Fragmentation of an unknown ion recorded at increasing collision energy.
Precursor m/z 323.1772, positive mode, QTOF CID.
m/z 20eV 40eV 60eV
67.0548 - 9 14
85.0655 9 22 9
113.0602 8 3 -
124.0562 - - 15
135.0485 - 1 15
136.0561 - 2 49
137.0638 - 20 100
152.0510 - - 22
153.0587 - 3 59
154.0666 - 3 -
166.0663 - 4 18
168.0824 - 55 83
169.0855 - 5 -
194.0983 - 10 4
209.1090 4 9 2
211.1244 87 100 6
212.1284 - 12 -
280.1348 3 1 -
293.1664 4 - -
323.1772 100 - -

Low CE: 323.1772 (C17H24FN2O3+) most intense. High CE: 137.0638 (C8H8FN+) most intense.
Adduct: [M+H]+
Fragments: 211.1244 C11H16FN2O+, 168.0824 C9H11FNO+, 166.0663 C9H9FNO+, 153.0587 C8H8FNO+, 152.0510 C8H7FNO+, 137.0638 C8H8FN+, 136.0561 C8H7FN+, 135.0485 C8H6FN+
Formula: C17H23FN2O3
Name: 1-(4-fluoro-3-methoxyphenyl)-4-(oxane-3-carbonyl)piperazine
Smiles: COc1cc(N2CCN(C(=O)C3CCCOC3)CC2)ccc1F
